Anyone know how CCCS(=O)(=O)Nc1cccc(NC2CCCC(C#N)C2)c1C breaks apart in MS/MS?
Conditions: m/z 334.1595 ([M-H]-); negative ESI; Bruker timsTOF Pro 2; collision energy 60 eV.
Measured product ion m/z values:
low abundance (≤ 5 %): m/z 225.069 [C10H13N2O2S-]	159.092 [C10H11N2-]	143.062	66.035 [C4H4N-]	161.108 [C10H13N2-]
less abundant (5–30 %): m/z 145.076 [C9H9N2-]	131.060 [C8H7N2-]	107.061 [C6H7N2-]	211.055	135.057	177.101
abundant (> 30 %): m/z 121.077 [C7H9N2-]	119.061 [C7H7N2-]	107.017 [C3H7O2S-]	63.963 [O2S-]
